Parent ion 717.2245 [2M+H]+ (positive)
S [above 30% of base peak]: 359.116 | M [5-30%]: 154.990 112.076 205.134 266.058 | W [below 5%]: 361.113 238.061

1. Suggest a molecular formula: C19H19ClN2O3
2. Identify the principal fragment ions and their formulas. 359.116 C19H20ClN2O3+; 266.058 C13H13ClNO3+; 205.134 C12H17N2O+; 154.990 C7H4ClO2+; 112.076 C6H10NO+
3. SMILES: O=C(Nc1ccccc1)C1CCN(C(=O)c2ccc(O)c(Cl)c2)CC1
4. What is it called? 1-(3-chloro-4-hydroxybenzoyl)-N-phenylpiperidine-4-carboxamide
5. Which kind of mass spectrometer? Bruker timsTOF Pro 2
6. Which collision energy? 20/40/60 eV combined
7. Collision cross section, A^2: 268.5
